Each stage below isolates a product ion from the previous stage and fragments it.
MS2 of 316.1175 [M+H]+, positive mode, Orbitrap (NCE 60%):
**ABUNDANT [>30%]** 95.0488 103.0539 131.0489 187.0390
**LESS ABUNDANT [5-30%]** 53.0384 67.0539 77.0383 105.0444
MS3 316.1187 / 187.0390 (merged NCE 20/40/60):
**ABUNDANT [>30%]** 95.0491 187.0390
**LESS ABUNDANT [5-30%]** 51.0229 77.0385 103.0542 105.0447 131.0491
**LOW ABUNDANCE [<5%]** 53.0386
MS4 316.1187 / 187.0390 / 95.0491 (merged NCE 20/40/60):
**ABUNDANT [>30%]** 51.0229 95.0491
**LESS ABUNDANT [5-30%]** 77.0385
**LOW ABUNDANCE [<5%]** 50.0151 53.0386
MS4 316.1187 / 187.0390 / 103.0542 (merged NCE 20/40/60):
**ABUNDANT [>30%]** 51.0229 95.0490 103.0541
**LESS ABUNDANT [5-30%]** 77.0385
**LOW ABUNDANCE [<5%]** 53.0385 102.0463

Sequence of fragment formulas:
C17H18NO5+, minus C6H11NO2 gives C11H7O3+, minus C5O2 gives C6H7O+
1. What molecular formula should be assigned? C17H17NO5
2. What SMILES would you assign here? O=C(O)C1CCN(C(=O)c2ccc(Oc3ccccc3)o2)CC1
